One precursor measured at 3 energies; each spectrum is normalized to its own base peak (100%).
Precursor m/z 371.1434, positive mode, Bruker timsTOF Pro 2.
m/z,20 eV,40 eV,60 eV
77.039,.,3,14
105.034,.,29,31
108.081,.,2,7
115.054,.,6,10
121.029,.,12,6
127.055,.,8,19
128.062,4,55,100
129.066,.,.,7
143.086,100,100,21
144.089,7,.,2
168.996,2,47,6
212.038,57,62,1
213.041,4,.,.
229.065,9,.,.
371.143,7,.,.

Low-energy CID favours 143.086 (C11H11+), whereas high-energy CID favours 128.062 (C10H8+).
{"adduct": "[M+H]+", "formula": "C20H22N2O3S", "name": "N-{1H,1aH,2H,3H,7bH-cyclopropa[a]naphthalen-1-yl}-3-(dimethylsulfamoyl)benzamide", "smiles": "CN(C)S(=O)(=O)c1cccc(C(=O)NC2C3CCc4ccccc4C32)c1"}
